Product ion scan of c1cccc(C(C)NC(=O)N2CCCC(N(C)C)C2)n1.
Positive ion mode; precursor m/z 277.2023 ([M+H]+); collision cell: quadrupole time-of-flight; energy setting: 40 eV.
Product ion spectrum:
78.0338;0.07, 84.0807;0.27,
106.0653;1.00, 149.0716;0.14
CCS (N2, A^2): 165.1
